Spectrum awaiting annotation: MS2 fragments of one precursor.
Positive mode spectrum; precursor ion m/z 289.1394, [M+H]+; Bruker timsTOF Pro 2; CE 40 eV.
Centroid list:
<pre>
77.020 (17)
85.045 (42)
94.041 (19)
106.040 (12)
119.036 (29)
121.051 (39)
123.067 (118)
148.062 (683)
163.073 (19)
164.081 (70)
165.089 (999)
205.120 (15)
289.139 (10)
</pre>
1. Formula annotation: C11H15F3N6
2. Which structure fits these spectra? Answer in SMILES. CCC(CC(F)(F)F)Nc1nc(N)c2cnn(C)c2n1
